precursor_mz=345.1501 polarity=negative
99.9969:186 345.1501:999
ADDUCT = [M-H]-
FORMULA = C16H22N6OS
SMILES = CN(C1CCCCC1)C(c1cnn(C)c1)c1sc2ncnn2c1O
NAME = 5-[[cyclohexyl(methyl)amino](1-methyl-1H-pyrazol-4-yl)methyl][1,3]thiazolo[3,2-b][1,2,4]triazol-6-ol
INSTRUMENT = Orbitrap ID-X
COLLISION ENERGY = NCE 20%
